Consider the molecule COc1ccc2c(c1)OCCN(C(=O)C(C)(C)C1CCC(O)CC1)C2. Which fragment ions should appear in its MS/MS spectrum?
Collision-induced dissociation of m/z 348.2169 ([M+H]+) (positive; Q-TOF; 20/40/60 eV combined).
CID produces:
Intermediate [5-30%]: 67.0544	169.1229	180.1027	194.1545 | Dominant [30-100%]: 81.0700	123.1174	212.1652	330.2069
